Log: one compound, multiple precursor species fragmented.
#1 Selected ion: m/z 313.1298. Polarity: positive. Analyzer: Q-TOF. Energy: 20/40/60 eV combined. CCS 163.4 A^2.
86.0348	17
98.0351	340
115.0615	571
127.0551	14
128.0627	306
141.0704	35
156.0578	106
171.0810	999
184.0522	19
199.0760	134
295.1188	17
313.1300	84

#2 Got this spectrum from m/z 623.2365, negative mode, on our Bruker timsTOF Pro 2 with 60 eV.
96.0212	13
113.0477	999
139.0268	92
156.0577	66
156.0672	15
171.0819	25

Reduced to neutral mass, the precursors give 312.1225 from 313.1298 as [M+H]+, 312.1219 from 623.2365 as [2M-H]-.
Empirical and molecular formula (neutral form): C16H16N4O3. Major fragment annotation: from the [M+H]+ precursor, 199.0760 C13H11O2+; 171.0810 C12H11O+; 128.0627 C10H8+; 115.0615 C3H7N4O+; 98.0351 C3H4N3O+. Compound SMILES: COc1ccc2cccc(CC(=O)NCc3n[nH]c(=O)[nH]3)c2c1. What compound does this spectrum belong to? 2-(7-methoxynaphthalen-1-yl)-N-[(5-oxo-4,5-dihydro-1H-1,2,4-triazol-3-yl)methyl]acetamide.
